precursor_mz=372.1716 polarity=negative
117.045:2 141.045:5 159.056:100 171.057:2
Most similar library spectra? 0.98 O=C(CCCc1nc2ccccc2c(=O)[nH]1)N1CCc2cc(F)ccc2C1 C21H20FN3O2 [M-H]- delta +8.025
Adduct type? [M-H]-
Elemental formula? C23H23N3O2
Which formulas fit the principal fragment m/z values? 159.056 C9H7N2O-; 141.045 C9H5N2-
Translate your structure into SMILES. N1(C(=O)CCCc2nc3ccccc3c(=O)[nH]2)CC2CCC1c1ccccc12
Which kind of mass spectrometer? Bruker timsTOF Pro 2
CE: 60 eV
CCS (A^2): 192.4
